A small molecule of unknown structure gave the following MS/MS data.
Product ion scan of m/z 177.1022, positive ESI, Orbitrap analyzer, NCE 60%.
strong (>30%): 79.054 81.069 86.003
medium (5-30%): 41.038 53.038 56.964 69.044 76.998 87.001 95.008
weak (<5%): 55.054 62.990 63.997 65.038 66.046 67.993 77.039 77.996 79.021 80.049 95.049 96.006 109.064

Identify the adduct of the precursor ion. [M+H-H2O]+. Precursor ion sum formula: C10H13N2O+. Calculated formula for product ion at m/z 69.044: C3H5N2+. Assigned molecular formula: C10H14N2O2. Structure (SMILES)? O=C(O)C1CCCCC1n1cccn1.
